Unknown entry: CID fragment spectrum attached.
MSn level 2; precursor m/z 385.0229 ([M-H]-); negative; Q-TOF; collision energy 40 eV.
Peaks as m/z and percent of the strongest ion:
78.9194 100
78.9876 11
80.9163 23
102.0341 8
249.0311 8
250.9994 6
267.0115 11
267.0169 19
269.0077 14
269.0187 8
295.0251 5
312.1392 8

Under [M-H]-, neutral M equals 385.0229 + 1.0073 = 386.0302 Da.
Allowing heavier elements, C15H19BrN2O3S fits at +0.5 ppm (RDBE 7).
Peak-by-peak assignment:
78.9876 CH3O2S-, loss of C14H15BrN2O
78.9194 Br-, loss of C15H18N2O3S; bromide
Everything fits c1cc(Br)ccc1C1(NC(=O)CN2CCS(=O)(=O)CC2)CC1, a C15H19BrN2O3S molecule.
